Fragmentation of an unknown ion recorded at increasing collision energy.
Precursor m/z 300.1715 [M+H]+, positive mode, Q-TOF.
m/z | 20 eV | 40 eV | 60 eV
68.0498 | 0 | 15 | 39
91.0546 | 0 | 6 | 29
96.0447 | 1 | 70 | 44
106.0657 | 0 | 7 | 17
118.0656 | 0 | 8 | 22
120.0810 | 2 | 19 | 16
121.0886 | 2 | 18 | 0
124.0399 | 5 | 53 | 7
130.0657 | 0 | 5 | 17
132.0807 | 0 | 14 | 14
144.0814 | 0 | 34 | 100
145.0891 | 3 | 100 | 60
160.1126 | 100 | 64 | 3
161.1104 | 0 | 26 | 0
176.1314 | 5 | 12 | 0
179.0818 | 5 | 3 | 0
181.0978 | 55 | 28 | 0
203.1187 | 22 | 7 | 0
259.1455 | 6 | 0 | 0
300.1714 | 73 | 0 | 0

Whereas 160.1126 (C11H14N+) is the most intense fragment under gentle conditions, 144.0814 (C10H10N+) prevails under harsh ones.
Q: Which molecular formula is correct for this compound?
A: C17H21N3O2
Q: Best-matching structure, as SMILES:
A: Cc1nc(C)c(C(=O)N2Cc3ccccc3N(C)CC2C)o1
